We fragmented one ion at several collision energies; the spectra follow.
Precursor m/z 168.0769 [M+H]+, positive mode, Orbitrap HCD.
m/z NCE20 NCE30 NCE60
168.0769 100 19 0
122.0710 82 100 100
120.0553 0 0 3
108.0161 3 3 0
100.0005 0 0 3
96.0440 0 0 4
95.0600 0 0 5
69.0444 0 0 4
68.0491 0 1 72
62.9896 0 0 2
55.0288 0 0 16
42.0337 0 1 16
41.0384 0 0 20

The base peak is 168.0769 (C7H10N3O2+) when the collision energy is low and 122.0710 (C6H8N3+) when it is high.
1. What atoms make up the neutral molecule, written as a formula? C7H9N3O2
2. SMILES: O=C(O)C1CCCn2ncnc21
